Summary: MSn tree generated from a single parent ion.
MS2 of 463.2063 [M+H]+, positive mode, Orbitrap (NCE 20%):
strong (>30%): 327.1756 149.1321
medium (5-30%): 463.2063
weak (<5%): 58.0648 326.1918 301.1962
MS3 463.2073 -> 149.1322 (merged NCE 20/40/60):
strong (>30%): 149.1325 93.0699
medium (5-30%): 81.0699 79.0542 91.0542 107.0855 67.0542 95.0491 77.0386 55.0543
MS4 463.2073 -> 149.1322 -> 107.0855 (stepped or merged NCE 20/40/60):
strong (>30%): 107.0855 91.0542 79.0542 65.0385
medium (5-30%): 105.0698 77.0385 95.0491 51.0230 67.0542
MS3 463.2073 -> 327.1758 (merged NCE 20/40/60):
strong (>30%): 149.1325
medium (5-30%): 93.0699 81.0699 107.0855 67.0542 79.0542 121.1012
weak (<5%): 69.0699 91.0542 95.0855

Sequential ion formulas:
C24H32FN2O4S+ -(C13H15FN2O4S)-> C11H17+ -(C3H6)-> C8H11+
C24H32FN2O4S+ -(C3H8N2O2S)-> C21H24FO2+
Question: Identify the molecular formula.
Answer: C24H31FN2O4S
Question: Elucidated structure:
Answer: O=C(NS(=O)(=O)N1CCC1)c1cc(C2CC2)c(OCC23CC4CC(CC(C4)C2)C3)cc1F
